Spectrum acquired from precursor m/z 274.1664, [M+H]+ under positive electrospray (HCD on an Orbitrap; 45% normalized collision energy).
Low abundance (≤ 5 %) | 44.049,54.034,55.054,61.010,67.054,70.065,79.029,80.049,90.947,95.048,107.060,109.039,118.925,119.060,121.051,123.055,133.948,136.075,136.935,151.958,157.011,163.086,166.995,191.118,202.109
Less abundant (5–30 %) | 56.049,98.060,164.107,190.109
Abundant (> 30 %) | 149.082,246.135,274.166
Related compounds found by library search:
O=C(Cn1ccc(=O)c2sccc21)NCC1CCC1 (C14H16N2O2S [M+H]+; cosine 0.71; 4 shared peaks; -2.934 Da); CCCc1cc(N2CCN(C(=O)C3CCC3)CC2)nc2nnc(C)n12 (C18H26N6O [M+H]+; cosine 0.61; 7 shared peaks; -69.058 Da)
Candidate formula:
C14H19N5O
Annotate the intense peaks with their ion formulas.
246.135 C12H16N5O+; 149.082 C7H9N4+; 98.060 C5H8NO+
Notes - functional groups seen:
morpholine
Enter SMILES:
CCc1nnc2ccc(N3CCOC4(CCC4)C3)nn12
